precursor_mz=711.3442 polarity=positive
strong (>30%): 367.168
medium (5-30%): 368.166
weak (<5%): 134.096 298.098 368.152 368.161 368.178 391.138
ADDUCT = [2M+Na]+
NEUTRAL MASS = 344.1770
FORMULA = C16H28N2O4S
GROUPS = sulfone; urea
SMILES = CC1CN(C(=O)NC2CCOC3(CCCC3)C2)CC(C)S1(=O)=O
NAME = 2,6-dimethyl-N-{6-oxaspiro[4.5]decan-9-yl}-1,1-dioxo-1lambda6-thiomorpholine-4-carboxamide
INSTRUMENT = Bruker timsTOF Pro 2
COLLISION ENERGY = 20/40/60 eV combined
